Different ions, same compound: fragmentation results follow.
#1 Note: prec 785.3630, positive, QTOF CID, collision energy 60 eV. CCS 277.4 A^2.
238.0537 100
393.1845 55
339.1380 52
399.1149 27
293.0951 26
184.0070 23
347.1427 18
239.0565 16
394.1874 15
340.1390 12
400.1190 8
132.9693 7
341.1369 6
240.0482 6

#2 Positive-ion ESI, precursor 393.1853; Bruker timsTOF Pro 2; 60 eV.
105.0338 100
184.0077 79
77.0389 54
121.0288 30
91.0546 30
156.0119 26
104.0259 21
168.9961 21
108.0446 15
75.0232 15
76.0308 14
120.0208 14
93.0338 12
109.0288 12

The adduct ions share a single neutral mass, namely 392.1779 from 785.3630 as [2M+H]+, 392.1780 from 393.1853 as [M+H]+.
1. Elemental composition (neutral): C20H28N2O4S
2. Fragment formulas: from the [2M+H]+ precursor, 393.1845 C20H29N2O4S+; 347.1427 C18H23N2O3S+; 238.0537 C11H12NO3S+; 184.0070 C7H6NO3S+
3. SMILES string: C(=O)(c1cccc(S(=O)(=O)NCC2CC2)c1)N1CCC2(CC(OCC)C2)C1
